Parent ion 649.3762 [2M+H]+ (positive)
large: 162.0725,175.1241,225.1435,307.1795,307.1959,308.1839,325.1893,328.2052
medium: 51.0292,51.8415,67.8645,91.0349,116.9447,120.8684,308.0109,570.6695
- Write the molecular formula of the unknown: C20H24N2O2
- Which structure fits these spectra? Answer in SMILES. Cc1ccc(C(=O)N2CCC(O)(Cc3ccccn3)CC2)cc1C
- MS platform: Bruker timsTOF Pro 2
- Energy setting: stepped 20/40/60 eV
- Collision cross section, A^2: 261.9
